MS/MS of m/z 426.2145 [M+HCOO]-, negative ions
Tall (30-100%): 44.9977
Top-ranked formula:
C21H27N5O2
Structure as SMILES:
Cc1nnc2n1CCN(C(=O)C1Cc3ccccc3CN1C(=O)CC(C)C)C2
Instrument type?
Orbitrap ID-X
Energy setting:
NCE 15/20/60 merged
